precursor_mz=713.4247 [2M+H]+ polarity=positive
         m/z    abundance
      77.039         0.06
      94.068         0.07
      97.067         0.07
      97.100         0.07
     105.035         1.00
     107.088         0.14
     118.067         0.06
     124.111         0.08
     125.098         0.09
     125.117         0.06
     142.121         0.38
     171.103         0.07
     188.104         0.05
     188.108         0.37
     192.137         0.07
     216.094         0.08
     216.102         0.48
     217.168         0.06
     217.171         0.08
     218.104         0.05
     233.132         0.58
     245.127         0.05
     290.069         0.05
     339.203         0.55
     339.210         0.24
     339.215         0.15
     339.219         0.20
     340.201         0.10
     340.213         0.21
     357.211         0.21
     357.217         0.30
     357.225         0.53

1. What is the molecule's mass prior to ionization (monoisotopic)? 356.2100
2. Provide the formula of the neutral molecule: C21H28N2O3
3. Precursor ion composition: C42H57N4O6+
4. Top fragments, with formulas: 125.098 C8H13O+; 118.067 C8H8N+; 107.088 C8H11+; 105.035 C7H5O+; 97.067 C6H9O+; 94.068 C6H8N+; 77.039 C6H5+
5. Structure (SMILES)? O=C(c1ccccc1)N1CCC(C(=O)N2CCC(O)C23CCCC3)CC1
6. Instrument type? Bruker timsTOF Pro 2
7. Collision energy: 60 eV
8. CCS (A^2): 275.8
